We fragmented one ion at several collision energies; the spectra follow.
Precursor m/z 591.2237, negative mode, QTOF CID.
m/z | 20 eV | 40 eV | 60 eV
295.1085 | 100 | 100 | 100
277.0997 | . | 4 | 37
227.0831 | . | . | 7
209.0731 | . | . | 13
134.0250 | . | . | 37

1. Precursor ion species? [2M-H]-
2. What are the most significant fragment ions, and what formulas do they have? 295.1085 C17H15N2O3-, 277.0997 C17H13N2O2-, 209.0731 C13H9N2O-, 134.0250 C7H4NO2-
3. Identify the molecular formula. C17H16N2O3
4. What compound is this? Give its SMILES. O=C(Nc1ccccc1O)c1cccc(NC(=O)C2CC2)c1
